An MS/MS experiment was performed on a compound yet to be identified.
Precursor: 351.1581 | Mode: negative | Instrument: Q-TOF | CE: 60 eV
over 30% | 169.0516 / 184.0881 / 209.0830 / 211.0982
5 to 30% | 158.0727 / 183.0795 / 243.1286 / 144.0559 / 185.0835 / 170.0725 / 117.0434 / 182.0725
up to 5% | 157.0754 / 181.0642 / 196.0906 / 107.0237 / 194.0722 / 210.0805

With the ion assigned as [M-H]-, the free molecule has mass 351.1581 + 1.0073 = 352.1654.
Elemental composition C18H20N6O2 (+1.7 ppm, RDBE 12), picked from 59 formulas within 10 ppm.
Annotated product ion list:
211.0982 C12H11N4-, loss of C6H8N2O2
209.0830 C12H9N4-, loss of C6H10N2O2
185.0835 C10H9N4-, loss of C8H10N2O2
184.0881 C11H10N3-, loss of C7H9N3O2
169.0516 C9H5N4-, loss of C9H14N2O2
158.0727 C9H8N3-, loss of C9H11N3O2
144.0559 C8H6N3-, loss of C10H13N3O2
The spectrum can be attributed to 1-[(2S,4R)-4-methoxy-2-[4-(pyridin-3-yl)-1H-imidazol-2-yl]pyrrolidin-1-yl]-2-(1H-pyrazol-5-yl)ethan-1-one, C18H20N6O2, COC1CC(c2nc(-c3cccnc3)c[nH]2)N(C(=O)Cc2ccn[nH]2)C1.
